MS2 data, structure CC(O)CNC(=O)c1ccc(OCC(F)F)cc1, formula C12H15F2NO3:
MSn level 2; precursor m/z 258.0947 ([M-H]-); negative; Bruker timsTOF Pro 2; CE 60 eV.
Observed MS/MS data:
peak_list:
  92.0271: 999  # C6H4O-
  117.0335: 71  # C8H5O-
  120.0208: 46  # C7H4O2-
  120.0468: 23
  121.0285: 62  # C7H5O2-
  146.0243: 94  # C8H4NO2-
  147.0317: 29  # C8H5NO2-
  148.0410: 223  # C8H6NO2-
